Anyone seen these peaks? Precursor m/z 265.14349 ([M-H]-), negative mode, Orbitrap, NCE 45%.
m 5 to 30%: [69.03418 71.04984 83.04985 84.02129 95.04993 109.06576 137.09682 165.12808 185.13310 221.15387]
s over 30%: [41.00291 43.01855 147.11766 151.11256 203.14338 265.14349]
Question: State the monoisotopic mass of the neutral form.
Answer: 266.1518
Question: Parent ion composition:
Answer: C15H21O4-
Question: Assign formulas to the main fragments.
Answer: 221.15387 C14H21O2-, 203.14338 C14H19O-, 185.13310 C14H17-, 151.11256 C10H15O-, 147.11766 C11H15-, 71.04984 C4H7O-, 43.01855 C2H3O-, 41.00291 C2HO-
Question: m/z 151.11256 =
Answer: C10H15O-
Question: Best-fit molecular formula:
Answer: C15H22O4
Question: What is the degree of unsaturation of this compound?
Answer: 5
Question: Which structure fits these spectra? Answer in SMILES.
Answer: C=C(C(=O)O)C1CC2(C)C(O)CCC23OC1CC3C
